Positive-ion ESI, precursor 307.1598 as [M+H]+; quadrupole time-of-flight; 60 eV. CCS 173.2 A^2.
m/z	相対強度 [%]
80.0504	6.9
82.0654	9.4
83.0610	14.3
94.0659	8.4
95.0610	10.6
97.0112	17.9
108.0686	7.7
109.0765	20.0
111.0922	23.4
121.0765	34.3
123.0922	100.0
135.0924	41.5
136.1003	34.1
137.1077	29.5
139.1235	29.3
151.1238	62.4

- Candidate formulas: C12H20F6N2 (-1.8 ppm), C15H22N4OS (+3.6 ppm), C10H22F4N4S (+7.8 ppm), C12H18N8O2 (-9.0 ppm); 27 CHNOPSFCl formulas within 10 ppm
- Provide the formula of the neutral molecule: C15H22N4OS
- Neutral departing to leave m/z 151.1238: C6H8N2OS
- SMILES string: CCc1nn(C)c(CC)c1CNC(=O)NCc1cccs1
